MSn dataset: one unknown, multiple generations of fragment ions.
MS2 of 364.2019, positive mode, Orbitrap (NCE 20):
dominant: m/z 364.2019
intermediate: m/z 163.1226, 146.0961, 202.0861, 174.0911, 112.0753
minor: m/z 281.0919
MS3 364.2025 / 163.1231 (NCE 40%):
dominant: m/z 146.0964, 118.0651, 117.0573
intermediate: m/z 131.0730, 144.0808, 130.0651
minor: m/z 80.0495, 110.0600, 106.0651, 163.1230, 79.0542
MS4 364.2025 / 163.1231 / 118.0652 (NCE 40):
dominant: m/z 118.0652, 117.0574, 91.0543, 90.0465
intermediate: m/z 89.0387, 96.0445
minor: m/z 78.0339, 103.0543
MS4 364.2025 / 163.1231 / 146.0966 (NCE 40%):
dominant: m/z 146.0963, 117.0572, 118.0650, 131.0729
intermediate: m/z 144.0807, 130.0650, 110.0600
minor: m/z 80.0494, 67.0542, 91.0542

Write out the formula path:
C22H26N3O2+, minus C12H11NO2 gives C10H15N2+, minus C2H7N gives C8H8N+
C22H26N3O2+, minus C12H11NO2 gives C10H15N2+, minus H3N gives C10H12N+
Which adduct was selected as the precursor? [M+H]+
What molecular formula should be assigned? C22H25N3O2
Putative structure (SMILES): CCOc1cccc2[nH]cc(CC(=O)NCC3(c4ccccn4)CCC3)c12
